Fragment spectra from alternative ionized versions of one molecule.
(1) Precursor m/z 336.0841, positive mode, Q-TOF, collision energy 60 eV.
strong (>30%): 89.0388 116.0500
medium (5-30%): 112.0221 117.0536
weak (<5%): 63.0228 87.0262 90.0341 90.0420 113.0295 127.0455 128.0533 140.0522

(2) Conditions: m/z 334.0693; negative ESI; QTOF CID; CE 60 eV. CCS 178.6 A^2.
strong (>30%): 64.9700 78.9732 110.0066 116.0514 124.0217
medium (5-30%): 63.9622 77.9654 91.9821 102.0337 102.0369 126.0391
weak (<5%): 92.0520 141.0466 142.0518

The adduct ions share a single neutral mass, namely 335.0768 from 336.0841 as [M+H]+, 335.0766 from 334.0693 as [M-H]-.
- Formula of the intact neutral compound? C15H17N3O2S2
- What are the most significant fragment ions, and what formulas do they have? from the [M-H]- precursor, 124.0217 C6H6NS-; 116.0514 C8H6N-; 110.0066 C5H4NS-; 78.9732 HNO2S-; 64.9700 HO2S-
- Which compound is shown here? 1-(3-cyanophenyl)-N-[2-(5-ethyl-1,3-thiazol-2-yl)ethyl]methanesulfonamide
- SMILES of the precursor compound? CCc1cnc(CCNS(=O)(=O)Cc2cccc(C#N)c2)s1
